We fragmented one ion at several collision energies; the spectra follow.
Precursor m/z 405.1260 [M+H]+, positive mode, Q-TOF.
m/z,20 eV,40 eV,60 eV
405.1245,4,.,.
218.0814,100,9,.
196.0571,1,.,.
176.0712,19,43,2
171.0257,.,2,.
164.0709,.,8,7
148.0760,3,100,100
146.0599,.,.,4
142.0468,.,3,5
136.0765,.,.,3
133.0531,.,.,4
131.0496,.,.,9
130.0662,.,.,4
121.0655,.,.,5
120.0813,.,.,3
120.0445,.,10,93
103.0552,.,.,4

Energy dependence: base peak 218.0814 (C12H12NO3+) at low CE -> 148.0760 (C9H10NO+) at high CE.
Question: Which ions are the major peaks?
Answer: 218.0814 C12H12NO3+; 176.0712 C10H10NO2+; 148.0760 C9H10NO+; 120.0445 C7H6NO+
Question: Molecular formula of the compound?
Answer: C20H18F2N2O5
Question: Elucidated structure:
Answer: CC1Oc2ccccc2N(CCC(=O)NC(C(=O)O)c2ccc(F)cc2F)C1=O
Question: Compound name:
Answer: 2-(2,4-difluorophenyl)-2-[3-(2-methyl-3-oxo-3,4-dihydro-2H-1,4-benzoxazin-4-yl)propanamido]acetic acid
